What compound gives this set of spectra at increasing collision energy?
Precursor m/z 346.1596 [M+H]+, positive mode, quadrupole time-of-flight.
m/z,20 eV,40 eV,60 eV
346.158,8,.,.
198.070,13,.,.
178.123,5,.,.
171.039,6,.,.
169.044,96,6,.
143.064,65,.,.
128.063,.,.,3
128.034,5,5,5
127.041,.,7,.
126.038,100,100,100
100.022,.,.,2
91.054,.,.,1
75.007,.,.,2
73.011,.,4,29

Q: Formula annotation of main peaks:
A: 198.070 C8H12N3OS+, 169.044 C7H9N2OS+, 143.064 C6H11N2S+, 126.038 C6H8NS+
Q: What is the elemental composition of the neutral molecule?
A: C18H23N3O2S
Q: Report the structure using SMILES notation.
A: Cc1cnc(C(C)NC(=O)NCC2CCOC2c2ccccc2)s1
